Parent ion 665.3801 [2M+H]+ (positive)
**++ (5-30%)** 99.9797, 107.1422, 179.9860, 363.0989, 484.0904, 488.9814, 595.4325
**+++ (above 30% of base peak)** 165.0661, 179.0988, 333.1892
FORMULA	C17H24N4O3
GROUPS	amide, secondary amine, pyrrolidine, pyrimidine
SMILES	O=C(NCc1cn(C2CC2)c(=O)[nH]c1=O)C12CCCCC1NCC2
INSTRUMENT	Bruker timsTOF Pro 2
COLLISION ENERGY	60 eV
CCS	248.4
